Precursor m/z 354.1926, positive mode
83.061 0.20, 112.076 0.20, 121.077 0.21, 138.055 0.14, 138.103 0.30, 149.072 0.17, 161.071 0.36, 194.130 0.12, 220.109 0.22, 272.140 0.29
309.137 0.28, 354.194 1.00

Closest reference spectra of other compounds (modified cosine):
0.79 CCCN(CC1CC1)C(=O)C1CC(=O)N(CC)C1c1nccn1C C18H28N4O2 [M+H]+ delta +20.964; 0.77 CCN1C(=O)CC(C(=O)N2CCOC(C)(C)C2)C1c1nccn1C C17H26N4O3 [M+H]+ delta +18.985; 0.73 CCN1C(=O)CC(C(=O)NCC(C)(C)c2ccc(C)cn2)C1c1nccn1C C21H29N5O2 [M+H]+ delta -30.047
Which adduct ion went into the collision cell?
[M+H]+
Monoisotopic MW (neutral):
353.1852
Assigned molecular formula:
C19H23N5O2
SMILES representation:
CCN1C(=O)CC(C(=O)Nc2cccnc2C2CC2)C1c1nccn1C
Which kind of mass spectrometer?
Bruker timsTOF Pro 2
Collision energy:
stepped 20/40/60 eV
CCS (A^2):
191.3
